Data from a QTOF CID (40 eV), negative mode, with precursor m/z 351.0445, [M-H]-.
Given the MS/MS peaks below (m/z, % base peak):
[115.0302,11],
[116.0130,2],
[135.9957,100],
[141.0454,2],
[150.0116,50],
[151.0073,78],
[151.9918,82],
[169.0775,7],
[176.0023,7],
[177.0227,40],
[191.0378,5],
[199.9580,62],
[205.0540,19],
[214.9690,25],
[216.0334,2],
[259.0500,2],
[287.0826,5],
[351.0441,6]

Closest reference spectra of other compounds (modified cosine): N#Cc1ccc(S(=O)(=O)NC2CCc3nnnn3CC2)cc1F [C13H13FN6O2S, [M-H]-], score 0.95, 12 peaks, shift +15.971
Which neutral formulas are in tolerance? C13H13ClN6O2S (+2.4 ppm), C9H19Cl2FN4O3S (-6.0 ppm), C11H12F3N4O4P (-8.7 ppm); 142 CHNOPSFCl formulas within 10 ppm
Determine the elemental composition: C13H13ClN6O2S
Enter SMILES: N#Cc1ccc(S(=O)(=O)NC2CCc3nnnn3CC2)cc1Cl
So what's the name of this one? 3-chloro-4-cyano-N-{5H,6H,7H,8H,9H-[1,2,3,4]tetrazolo[1,5-a]azepin-7-yl}benzene-1-sulfonamide
